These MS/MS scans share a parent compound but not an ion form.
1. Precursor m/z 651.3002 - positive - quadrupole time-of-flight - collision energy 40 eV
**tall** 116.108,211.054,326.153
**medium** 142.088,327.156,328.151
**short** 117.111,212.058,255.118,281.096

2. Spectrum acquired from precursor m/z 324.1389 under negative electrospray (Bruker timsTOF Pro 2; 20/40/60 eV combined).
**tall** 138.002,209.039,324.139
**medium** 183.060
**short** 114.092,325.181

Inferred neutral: 325.1465 from 651.3002 as [2M+H]+; 325.1462 from 324.1389 as [M-H]-
- Identify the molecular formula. C15H23N3O3S
- Which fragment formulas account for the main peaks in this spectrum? from the [2M+H]+ precursor, 326.153 C15H24N3O3S+; 211.054 C9H11N2O2S+; 142.088 C7H12NO2+; 116.108 C6H14NO+
- Enter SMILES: CCC1COCCN1C(=O)Nc1cc(C(=O)NCC)sc1C
